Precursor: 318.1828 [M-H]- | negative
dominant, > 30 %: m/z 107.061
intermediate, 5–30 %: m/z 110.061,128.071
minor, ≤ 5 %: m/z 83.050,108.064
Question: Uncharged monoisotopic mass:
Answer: 319.1896
Question: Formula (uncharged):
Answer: C17H25N3O3
Question: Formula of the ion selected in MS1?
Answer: C17H24N3O3-
Question: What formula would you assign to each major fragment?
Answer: 128.071 C6H10NO2-, 110.061 C6H8NO-, 107.061 C6H7N2-
Question: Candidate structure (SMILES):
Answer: Cc1cnccc1NC(=O)N1CCCC(C(=O)OC(C)(C)C)C1
Question: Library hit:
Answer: tert-butyl 1-[(3-methylpyridin-4-yl)carbamoyl]piperidine-3-carboxylate
Question: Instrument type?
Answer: Bruker timsTOF Pro 2
Question: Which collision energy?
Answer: 40 eV
Question: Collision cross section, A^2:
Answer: 181.4
